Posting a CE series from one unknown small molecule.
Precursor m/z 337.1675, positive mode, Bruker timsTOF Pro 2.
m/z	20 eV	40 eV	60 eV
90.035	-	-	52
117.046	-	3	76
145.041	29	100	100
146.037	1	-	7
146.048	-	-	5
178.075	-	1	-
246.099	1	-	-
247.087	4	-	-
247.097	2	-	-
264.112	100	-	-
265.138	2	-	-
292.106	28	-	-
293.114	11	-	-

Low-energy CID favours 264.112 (C16H14N3O+), whereas high-energy CID favours 145.041 (C8H5N2O+).
Q: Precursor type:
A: [M+H]+
Q: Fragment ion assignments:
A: 293.114 C17H15N3O2+; 292.106 C17H14N3O2+; 264.112 C16H14N3O+; 145.041 C8H5N2O+; 117.046 C7H5N2+
Q: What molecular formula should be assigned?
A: C19H20N4O2
Q: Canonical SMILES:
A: CN(C)C(=O)C(Cc1ccccc1)NC(=O)c1cccc2cn[nH]c12
